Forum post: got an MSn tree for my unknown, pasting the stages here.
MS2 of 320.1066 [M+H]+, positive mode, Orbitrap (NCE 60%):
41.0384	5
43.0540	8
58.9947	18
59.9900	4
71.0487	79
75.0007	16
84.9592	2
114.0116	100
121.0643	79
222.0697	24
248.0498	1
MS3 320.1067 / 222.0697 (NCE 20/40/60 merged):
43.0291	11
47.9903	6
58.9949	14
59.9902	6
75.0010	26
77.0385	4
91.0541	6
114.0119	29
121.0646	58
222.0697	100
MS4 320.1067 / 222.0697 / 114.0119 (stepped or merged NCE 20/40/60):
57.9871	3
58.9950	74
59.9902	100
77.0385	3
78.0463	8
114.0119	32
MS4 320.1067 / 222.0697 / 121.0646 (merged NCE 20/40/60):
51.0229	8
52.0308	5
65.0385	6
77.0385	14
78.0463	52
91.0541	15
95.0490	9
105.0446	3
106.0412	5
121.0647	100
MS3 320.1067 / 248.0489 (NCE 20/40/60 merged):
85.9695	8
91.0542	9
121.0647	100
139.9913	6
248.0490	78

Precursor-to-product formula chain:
C15H18N3O3S+, minus C5H6O2 gives C10H12N3OS+, minus C7H8O gives C3H4N3S+
C15H18N3O3S+, minus C5H6O2 gives C10H12N3OS+, minus C2H3N3S gives C8H9O+
C15H18N3O3S+, minus C4H8O gives C11H10N3O2S+
FORMULA	C15H17N3O3S
NAME	N-[5-(4-methoxybenzyl)-1,3,4-thiadiazol-2-yl]tetrahydro-2-furancarboxamide
SMILES	COc1ccc(Cc2nnc(NC(=O)C3CCCO3)s2)cc1
